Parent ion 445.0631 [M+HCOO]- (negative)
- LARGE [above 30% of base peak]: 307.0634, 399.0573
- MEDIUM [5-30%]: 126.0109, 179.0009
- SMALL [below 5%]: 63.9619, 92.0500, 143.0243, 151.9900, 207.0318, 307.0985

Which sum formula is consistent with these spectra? C20H17ClN2O3S
What's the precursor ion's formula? C21H18ClN2O5S-
What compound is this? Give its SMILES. c1ccc(C(=O)Nc2ccc(Cl)c(N3CCCS3(=O)=O)c2)c2ccccc12
Which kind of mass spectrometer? Orbitrap ID-X
Which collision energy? NCE 15/20/60 merged
